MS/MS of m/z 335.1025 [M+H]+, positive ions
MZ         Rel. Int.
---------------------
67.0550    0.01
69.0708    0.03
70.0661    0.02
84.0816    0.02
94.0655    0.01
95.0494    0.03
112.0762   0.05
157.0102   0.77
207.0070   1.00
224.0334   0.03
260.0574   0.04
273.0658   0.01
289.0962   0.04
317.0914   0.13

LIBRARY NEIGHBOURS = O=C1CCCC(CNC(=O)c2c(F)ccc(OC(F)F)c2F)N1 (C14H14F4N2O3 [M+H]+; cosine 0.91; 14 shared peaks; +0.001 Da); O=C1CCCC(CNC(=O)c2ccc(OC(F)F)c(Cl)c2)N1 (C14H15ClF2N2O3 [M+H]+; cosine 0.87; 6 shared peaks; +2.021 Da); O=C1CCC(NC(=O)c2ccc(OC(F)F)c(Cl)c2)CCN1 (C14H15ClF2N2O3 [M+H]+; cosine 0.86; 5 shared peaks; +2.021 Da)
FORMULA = C14H14F4N2O3
FRAGMENTS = 317.0914 C14H13F4N2O2+, 289.0962 C13H13F4N2O+, 260.0574 C11H8F4N2O+, 207.0070 C8H3F4O2+, 112.0762 C6H10NO+
DIAGNOSTIC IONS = 84.0816 = tetrahydropyridinium (piperidine type)
GROUPS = amide; lactam; benzene ring; aryl fluoride
SMILES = O=C1CCCC(CNC(=O)c2c(F)cc(OC(F)F)cc2F)N1
INSTRUMENT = Bruker timsTOF Pro 2
COLLISION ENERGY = 40 eV
CCS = 174.1
